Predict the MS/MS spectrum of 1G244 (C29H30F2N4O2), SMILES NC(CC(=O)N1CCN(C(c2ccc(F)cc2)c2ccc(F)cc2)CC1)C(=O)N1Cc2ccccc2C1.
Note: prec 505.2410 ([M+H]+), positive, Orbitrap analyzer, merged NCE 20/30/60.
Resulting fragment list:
203.067   999
183.061   263
201.051   51
200.071   34
217.098   27
